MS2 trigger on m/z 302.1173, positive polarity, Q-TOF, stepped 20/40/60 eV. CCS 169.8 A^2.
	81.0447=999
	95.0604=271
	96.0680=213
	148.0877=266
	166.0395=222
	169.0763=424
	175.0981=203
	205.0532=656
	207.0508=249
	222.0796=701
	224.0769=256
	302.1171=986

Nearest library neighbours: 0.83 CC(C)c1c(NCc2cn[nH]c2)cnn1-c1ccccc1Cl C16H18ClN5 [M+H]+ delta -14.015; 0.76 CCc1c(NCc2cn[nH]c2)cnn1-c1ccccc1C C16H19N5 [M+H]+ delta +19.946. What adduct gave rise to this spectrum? [M+H]+. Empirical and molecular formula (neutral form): C15H16ClN5. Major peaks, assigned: 222.0796 C11H13ClN3+, 205.0532 C11H10ClN2+, 81.0447 C4H5N2+. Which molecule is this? 1-(2-chlorophenyl)-5-ethyl-N-[(1H-pyrazol-4-yl)methyl]-1H-pyrazol-4-amine. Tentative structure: CCc1c(NCc2cn[nH]c2)cnn1-c1ccccc1Cl.
